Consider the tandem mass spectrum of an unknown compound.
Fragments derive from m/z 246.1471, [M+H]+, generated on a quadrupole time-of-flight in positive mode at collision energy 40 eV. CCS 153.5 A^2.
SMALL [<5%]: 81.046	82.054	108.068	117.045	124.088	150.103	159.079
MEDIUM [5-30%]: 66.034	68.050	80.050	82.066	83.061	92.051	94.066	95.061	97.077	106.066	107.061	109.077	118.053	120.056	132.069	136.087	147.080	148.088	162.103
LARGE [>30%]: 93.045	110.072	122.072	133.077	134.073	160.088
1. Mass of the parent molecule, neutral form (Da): 245.1389
2. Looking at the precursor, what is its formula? C11H16N7+
3. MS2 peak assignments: 160.088 C9H10N3+, 148.088 C8H10N3+, 134.073 C7H8N3+, 133.077 C8H9N2+, 122.072 C6H8N3+, 110.072 C5H8N3+, 95.061 C5H7N2+, 93.045 C5H5N2+
4. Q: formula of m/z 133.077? C8H9N2+
5. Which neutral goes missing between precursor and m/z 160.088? C2H6N4
6. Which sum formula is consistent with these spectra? C11H15N7
7. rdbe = 8
8. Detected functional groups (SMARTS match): primary amine; aniline nitrogen; pyrrolidine; pyrimidine
9. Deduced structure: Cc1cnc(N2CC(N)C(n3ccnn3)C2)nc1
